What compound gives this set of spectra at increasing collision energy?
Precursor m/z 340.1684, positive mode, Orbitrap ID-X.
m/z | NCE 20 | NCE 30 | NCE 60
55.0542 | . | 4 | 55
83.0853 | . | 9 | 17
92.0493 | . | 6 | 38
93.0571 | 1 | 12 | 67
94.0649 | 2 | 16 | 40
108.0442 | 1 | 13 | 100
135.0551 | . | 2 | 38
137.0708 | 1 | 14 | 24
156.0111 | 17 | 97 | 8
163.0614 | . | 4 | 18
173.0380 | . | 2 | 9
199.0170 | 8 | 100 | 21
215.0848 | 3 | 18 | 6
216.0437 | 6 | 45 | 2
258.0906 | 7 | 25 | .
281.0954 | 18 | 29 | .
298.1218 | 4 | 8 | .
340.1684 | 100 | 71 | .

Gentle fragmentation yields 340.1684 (C16H26N3O3S+) as the main ion, while stronger fragmentation makes 108.0442 (C6H6NO+) the main ion.
Give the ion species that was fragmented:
[M+H]+
Which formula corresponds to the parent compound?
C16H25N3O3S
SMILES:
CC(C)NS(=O)(=O)c1ccc(NC(=O)NC2CCCCC2)cc1
Compound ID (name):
4-{[(cyclohexylamino)carbonyl]amino}-N-isopropylbenzenesulfonamide
